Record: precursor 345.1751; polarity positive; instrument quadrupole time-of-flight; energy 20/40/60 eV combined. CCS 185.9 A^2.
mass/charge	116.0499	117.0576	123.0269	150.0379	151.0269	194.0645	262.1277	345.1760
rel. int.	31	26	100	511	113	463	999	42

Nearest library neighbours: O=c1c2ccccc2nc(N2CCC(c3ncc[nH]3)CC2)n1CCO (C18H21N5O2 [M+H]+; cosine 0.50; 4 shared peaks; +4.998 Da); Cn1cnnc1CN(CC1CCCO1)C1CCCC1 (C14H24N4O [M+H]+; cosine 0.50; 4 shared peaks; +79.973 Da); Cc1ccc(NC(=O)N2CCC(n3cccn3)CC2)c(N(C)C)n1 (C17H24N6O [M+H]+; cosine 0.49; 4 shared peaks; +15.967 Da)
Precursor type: [M+H]+
Which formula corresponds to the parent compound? C18H24N4OS
Fragment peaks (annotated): 262.1277 C15H20NOS+, 194.0645 C10H12NOS+, 150.0379 C8H8NS+
Anyone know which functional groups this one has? amide; thioether; benzene ring
Structure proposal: Cc1ccc(SC2CCCC2)c(C(=O)NCCn2cnnc2C)c1
Name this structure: 2-(cyclopentylsulfanyl)-5-methyl-N-[2-(3-methyl-4H-1,2,4-triazol-4-yl)ethyl]benzamide
